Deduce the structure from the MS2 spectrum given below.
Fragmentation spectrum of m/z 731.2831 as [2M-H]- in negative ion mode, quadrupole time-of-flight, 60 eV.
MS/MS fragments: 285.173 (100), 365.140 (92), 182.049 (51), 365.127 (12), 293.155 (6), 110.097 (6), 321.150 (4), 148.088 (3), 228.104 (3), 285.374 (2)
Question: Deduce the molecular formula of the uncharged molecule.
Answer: C17H23ClN4O3
Question: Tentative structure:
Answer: CC1CCC(NC(=O)c2nc(N3CCCC3)ncc2Cl)(C(=O)O)CC1
Question: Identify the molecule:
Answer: 1-[5-chloro-2-(pyrrolidin-1-yl)pyrimidine-4-amido]-4-methylcyclohexane-1-carboxylic acid
